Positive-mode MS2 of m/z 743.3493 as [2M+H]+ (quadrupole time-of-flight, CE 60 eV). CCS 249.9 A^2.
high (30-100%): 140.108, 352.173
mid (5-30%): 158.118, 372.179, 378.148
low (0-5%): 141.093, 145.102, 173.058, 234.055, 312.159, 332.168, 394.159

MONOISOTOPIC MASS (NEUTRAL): 371.1708. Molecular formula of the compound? C19H24F3NO3. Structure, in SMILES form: CC(CC(=O)N1CCCC(CCC(=O)O)C1)c1ccccc1C(F)(F)F.
